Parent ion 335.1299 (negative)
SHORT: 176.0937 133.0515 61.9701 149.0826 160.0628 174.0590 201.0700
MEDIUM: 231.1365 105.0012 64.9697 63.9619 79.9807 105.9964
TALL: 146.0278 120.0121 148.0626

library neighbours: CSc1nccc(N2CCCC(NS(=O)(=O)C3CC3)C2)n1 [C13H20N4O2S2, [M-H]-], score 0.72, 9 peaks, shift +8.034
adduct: [M-H]-
neutral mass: 336.1368
candidate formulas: C14H20N6O2S (+1.0 ppm), C10H23ClF2N4O4 (-1.2 ppm), C9H15F3N10O (-3.2 ppm), C13H21F5O4 (+3.5 ppm), C9H20F4N6OS (+4.9 ppm); 32 CHNOPSFCl formulas within 5 ppm
formula: C14H20N6O2S
fragments: 231.1365 C11H15N6-, 148.0626 C6H6N5-, 146.0278 C5H8NO2S-, 120.0121 C3H6NO2S-, 105.0012 C3H5O2S-, 79.9807 H2NO2S-, 64.9697 HO2S-, 63.9619 O2S-
smiles: Cn1ncc2c(N3CCC(NS(=O)(=O)C4CC4)CC3)ncnc21
instrument: Orbitrap ID-X
collision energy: NCE 60%
